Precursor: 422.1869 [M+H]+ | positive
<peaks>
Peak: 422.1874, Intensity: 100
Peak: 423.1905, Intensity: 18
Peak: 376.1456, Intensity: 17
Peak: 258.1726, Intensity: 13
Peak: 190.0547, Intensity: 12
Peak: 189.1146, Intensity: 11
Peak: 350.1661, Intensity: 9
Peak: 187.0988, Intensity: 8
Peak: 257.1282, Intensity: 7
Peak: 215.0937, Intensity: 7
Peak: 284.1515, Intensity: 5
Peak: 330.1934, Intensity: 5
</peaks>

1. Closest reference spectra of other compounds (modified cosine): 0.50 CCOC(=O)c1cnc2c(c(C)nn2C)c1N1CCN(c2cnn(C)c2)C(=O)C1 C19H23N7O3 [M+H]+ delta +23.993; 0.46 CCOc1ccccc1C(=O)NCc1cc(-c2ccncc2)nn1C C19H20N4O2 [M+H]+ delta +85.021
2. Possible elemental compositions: C22H26F3N3S (-0.8 ppm), C19H27N5O4S (+3.0 ppm), C13H27ClF3N7O3 (-4.7 ppm), C19H30F3N3S2 (-8.8 ppm), C16H28ClF4N3O3 (+9.7 ppm); 135 CHNOPSFCl formulas within 10 ppm
3. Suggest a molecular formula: C19H27N5O4S
4. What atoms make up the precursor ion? C19H28N5O4S+
5. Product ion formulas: 376.1456 C17H22N5O3S+; 350.1661 C16H24N5O2S+; 258.1726 C14H20N5+; 189.1146 C10H13N4+; 187.0988 C10H11N4+
6. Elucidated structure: CCOC(=O)c1cnc2c(c(C)nn2C)c1N1CCN(C2CCS(=O)(=O)C2)CC1
7. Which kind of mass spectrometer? Bruker timsTOF Pro 2
8. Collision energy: 20/40/60 eV combined
9. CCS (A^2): 200.0
